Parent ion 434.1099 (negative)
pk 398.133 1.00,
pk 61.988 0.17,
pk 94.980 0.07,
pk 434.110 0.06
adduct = [M+Cl]-
candidate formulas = C18H20F3N3O4 (-0.2 ppm), C10H24F3N5O6S (+1.4 ppm), C12H26Cl2F3N5O2 (-2.7 ppm), C15H21N5O8 (+3.7 ppm), C16H20ClF2N7O (+4.8 ppm); 70 CHNOPSFCl formulas within 5 ppm
formula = C18H20F3N3O4
precursor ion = C18H20ClF3N3O4-
smiles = n1(CC(=O)Nc2cc(OC)c(OC)c(OC)c2)nc(C(F)(F)F)c2c1CCC2
name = 2-[3-(trifluoromethyl)-5,6-dihydrocyclopenta[c]pyrazol-1(4H)-yl]-N-(3,4,5-trimethoxyphenyl)acetamide
instrument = Orbitrap ID-X
collision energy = 15% (normalized)
